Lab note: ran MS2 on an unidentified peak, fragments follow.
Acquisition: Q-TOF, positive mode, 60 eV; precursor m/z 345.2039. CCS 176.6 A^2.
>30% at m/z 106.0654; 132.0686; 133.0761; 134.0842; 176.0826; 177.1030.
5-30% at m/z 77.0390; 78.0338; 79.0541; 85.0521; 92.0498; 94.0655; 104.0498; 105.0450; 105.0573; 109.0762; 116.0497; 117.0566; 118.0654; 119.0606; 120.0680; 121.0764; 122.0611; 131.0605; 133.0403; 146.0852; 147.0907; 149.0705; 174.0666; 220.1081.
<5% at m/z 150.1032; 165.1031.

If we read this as [M+H]+, the neutral should be 345.2039 - 1.0073 = 344.1966 Da.
Tolerance 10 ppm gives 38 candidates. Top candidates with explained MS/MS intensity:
C17H24N6O2 +1.6 ppm, 96%
C14H25FN6O3 -1.7 ppm, 77%
C12H25ClN10 +4.1 ppm, 92%
On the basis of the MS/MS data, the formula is C17H24N6O2 (+1.6 ppm; 9 rings and double bonds).
Assigned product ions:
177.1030 C10H13N2O+, loss of C7H12N4O
176.0826 C9H10N3O+, loss of C8H15N3O
134.0842 C8H10N2+, loss of C9H15N4O2
133.0761 C8H9N2+, loss of C9H16N4O2
133.0403 C7H5N2O+, loss of C10H20N4O
132.0686 C8H8N2+, loss of C9H17N4O2
121.0764 C7H9N2+, loss of C10H16N4O2
105.0573 C7H7N+, loss of C10H18N5O2
92.0498 C6H6N+, loss of C11H19N5O2
Substructures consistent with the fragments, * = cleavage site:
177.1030 *Cc1ccc(N2CCOCC2)nc1
176.0826 *CCNC(=O)NCc1ccc(*)nc1
133.0403 *C(=O)NCc1ccc(*)nc1
92.0498 *Cc1ccc(*)nc1
These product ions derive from Cn1cc(CCNC(=O)NCc2ccc(N3CCOCC3)nc2)cn1, molecular formula C17H24N6O2.
